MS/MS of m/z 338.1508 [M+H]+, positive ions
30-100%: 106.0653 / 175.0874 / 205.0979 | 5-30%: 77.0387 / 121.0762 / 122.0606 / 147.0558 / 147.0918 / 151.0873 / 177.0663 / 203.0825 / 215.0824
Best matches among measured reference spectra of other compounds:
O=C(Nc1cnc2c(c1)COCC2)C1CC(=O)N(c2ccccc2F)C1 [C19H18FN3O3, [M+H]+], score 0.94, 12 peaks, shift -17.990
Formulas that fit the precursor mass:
C13H25Cl2N5O (-0.3 ppm), C19H19N3O3 (+2.6 ppm), C10H22F3N3O6 (-7.6 ppm); 49 CHNOPSFCl formulas within 10 ppm
Molecular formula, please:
C19H19N3O3
Q: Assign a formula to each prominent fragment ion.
215.0824 C12H11N2O2+; 205.0979 C11H13N2O2+; 203.0825 C11H11N2O2+; 175.0874 C10H11N2O+; 151.0873 C8H11N2O+; 147.0558 C8H7N2O+; 121.0762 C7H9N2+; 106.0653 C7H8N+
Are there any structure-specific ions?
77.0387 = phenyl
Total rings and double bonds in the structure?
12
Proposed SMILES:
O=C(Nc1cnc2c(c1)COCC2)C1CC(=O)N(c2ccccc2)C1
Instrument:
Bruker timsTOF Pro 2
Energy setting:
60 eV
CCS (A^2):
186.2
